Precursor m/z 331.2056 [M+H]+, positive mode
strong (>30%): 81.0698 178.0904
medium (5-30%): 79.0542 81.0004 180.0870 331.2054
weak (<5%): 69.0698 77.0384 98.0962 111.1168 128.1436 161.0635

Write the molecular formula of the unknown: C16H30N2O3S
Putative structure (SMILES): CC1CCC(NC(=O)NC2CCC(S(C)(=O)=O)CC2)CC1C
Q: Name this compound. 3-(3,4-dimethylcyclohexyl)-1-[(1s,4s)-4-methanesulfonylcyclohexyl]urea
Which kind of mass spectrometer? Bruker timsTOF Pro 2
Energy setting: 20/40/60 eV combined
Collision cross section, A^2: 183.7
